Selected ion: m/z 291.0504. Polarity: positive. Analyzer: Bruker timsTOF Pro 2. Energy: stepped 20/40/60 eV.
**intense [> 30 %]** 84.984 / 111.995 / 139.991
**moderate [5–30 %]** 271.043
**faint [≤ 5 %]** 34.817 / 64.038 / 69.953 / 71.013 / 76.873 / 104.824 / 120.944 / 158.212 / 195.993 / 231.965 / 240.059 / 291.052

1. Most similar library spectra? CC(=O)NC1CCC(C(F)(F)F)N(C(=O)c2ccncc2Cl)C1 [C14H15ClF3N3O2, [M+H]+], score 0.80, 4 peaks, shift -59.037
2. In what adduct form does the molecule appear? [M+H-NH3]+
3. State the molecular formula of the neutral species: C12H13ClF3N3O
4. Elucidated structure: NC1CCC(C(F)(F)F)N(C(=O)c2ccncc2Cl)C1
